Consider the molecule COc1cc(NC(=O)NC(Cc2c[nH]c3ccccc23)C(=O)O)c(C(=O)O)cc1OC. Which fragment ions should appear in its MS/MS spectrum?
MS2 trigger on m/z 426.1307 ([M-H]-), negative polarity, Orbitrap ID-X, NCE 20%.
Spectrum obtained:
* 100.0034 ... 0.11 C3H2NO3-
* 142.0663 ... 0.03 C10H8N-
* 178.0500 ... 0.05 C9H8NO3-
* 186.0551 ... 0.09 C11H8NO2-
* 196.0606 ... 0.13 C9H10NO4-
* 203.0819 ... 0.05 C11H11N2O2-
* 222.0398 ... 0.66 C10H8NO5-
* 229.0609 ... 1.00 C12H9N2O3-
